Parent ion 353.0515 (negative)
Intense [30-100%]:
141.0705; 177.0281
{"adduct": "[M+Cl]-", "neutral_mass": "318.0827", "formula": "C19H14N2OS", "fragments": "141.0705 C11H9-", "smiles": "O=C(Cc1cccc2ccccc12)Nc1ccc2scnc2c1", "instrument": "Orbitrap ID-X", "collision_energy": "NCE 15/20/60 merged"}
